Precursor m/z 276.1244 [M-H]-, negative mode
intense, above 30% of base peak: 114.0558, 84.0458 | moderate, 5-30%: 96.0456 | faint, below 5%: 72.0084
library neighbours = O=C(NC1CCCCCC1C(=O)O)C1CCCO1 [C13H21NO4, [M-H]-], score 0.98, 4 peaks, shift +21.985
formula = C15H19NO4
fragments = 114.0558 C5H8NO2-, 96.0456 C5H6NO-, 84.0458 C4H6NO-
smiles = CC(CNC(=O)C1CCCO1)(C(=O)O)c1ccccc1
instrument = Bruker timsTOF Pro 2
collision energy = 40 eV
ccs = 239.0
